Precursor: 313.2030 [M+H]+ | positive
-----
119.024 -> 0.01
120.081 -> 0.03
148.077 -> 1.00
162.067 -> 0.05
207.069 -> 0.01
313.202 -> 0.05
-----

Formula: C18H24N4O
Fragments: 162.067 C8H8N3O+, 148.077 C9H10NO+
Name: 1-[3-(4-methyl-1H-pyrazol-1-yl)piperidin-1-yl]-4-(pyridin-2-yl)butan-1-one
Smiles: Cc1cnn(C2CCCN(C(=O)CCCc3ccccn3)C2)c1
Instrument: Bruker timsTOF Pro 2
Collision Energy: 20 eV
Ccs: 174.9
